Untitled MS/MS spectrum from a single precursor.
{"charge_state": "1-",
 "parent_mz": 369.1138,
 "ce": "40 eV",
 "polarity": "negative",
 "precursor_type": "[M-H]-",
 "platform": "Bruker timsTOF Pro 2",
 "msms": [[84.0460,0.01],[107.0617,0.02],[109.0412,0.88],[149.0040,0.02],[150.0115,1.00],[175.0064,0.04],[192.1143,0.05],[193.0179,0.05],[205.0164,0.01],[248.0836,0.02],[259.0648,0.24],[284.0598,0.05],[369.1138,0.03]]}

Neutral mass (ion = [M-H]-): 369.1138 + 1.0073 = 370.1211 Da.
Mass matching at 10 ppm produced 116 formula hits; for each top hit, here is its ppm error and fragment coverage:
C17H18N6O2S -0.3 ppm, 100%
C14H16F2N6O4 +2.6 ppm, 100%
C19H19ClN4O2 +3.8 ppm, 100%
No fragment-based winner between C19H19ClN4O2 and C17H18N6O2S; C19H19ClN4O2 is assigned (+3.8 ppm, RDBE 12).
Identify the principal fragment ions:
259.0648 C14H12ClN2O-, loss of C5H6N2O
193.0179 C9H6ClN2O-, loss of C10H12N2O
192.1143 C10H14N3O-, loss of C9H4ClNO
175.0064 C9H4ClN2-, loss of C10H14N2O2
150.0115 C8H5ClN-, loss of C11H13N3O2
109.0412 C5H5N2O-, loss of C14H13ClN2O
These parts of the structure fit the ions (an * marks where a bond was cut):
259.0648 *C1CCCN(C(=O)c2[nH]c3ccccc3c2Cl)C1
193.0179 *N(*)C(=O)c1[nH]c2ccccc2c1Cl
192.1143 *N1CCCC(c2noc(C3CC3)n2)C1
150.0115 *c1[nH]c2ccccc2c1Cl
Spectrum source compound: O=C(c1[nH]c2ccccc2c1Cl)N1CCCC(c2noc(C3CC3)n2)C1, C19H19ClN4O2.
